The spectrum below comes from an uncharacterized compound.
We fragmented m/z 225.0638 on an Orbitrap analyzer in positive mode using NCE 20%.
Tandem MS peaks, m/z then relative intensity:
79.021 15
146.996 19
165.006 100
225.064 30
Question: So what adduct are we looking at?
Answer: [M+Na]+
Question: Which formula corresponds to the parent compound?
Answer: C11H10N2O2
Question: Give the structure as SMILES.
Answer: c1ccc(-n2cc(C)c(C(=O)O)n2)cc1
Question: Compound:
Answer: 4-methyl-1-phenyl-1H-pyrazole-3-carboxylic acid
